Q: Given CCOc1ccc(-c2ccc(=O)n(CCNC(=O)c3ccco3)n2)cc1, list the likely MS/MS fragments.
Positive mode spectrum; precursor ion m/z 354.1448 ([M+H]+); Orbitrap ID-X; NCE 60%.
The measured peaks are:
95.012   100 C5H3O2+ | 138.055   77 C7H8NO2+ | 170.060   3 C11H8NO+ | 186.079   2 C11H10N2O+ | 187.086   7 C11H11N2O+ | 189.066   8 C10H9N2O2+ | 198.055   4 C12H8NO2+ | 214.074   3 C12H10N2O2+ | 215.082   14 C12H11N2O2+ | 217.097   5 C12H13N2O2+ | 243.113   16 C14H15N2O2+
